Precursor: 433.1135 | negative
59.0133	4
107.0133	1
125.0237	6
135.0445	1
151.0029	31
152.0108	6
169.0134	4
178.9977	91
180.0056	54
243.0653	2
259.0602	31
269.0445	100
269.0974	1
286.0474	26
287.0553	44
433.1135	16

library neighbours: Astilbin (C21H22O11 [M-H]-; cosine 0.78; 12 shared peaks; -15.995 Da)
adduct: [M-H]-
neutral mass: 434.1213
formula: C21H22O10
neutral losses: C6H10O4 (an anhydro-deoxyhexose) to 287.0553
diagnostic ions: 59.0133 = acetate or sugar cross-ring ion
class: Phenylpropanoids and polyketides > Flavonoids > Flavonoid glycosides
np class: Shikimates and Phenylpropanoids; Flavonoids
groups: ketone, phenol, alcohol, glycoside, benzene ring
smiles: CC1OC(OC2C(=O)c3c(O)cc(O)cc3OC2c2ccc(O)cc2)C(O)C(O)C1O
name: Isoengeletin
instrument: Orbitrap ID-X
collision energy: NCE 30
